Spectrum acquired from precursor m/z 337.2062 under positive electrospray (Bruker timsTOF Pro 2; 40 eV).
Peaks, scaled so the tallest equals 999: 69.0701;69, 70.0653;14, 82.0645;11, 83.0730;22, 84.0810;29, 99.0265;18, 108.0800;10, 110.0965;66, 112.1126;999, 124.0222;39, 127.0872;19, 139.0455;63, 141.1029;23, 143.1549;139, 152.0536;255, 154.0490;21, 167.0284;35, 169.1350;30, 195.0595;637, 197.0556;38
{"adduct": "[M+H]+", "formula": "C17H28N4OS", "smiles": "CC1CN(C)CCC1N(C)C(=O)NCCc1nc(C2CC2)cs1"}
